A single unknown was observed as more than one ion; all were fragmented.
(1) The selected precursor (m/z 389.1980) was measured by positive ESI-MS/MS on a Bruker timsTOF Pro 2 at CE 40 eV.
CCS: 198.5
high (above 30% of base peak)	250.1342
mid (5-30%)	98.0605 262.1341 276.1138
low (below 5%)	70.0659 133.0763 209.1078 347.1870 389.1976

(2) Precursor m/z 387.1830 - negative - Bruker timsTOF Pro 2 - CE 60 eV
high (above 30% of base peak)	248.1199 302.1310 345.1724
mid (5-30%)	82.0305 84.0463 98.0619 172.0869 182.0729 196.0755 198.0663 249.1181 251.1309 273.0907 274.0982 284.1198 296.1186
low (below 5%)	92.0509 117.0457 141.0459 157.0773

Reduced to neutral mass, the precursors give 388.1907 from 389.1980 as [M+H]+; 388.1903 from 387.1830 as [M-H]-.
Question: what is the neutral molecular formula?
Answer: C23H24N4O2
Question: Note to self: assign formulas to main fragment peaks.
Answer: from the [M+H]+ precursor, 276.1138 C17H14N3O+, 262.1341 C17H16N3+, 250.1342 C16H16N3+, 98.0605 C5H8NO+, 70.0659 C4H8N+
Question: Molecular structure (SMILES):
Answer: CC(=O)N1CCC(C(=O)Nc2cc(-c3cccc(C)c3)nn2-c2ccccc2)C1
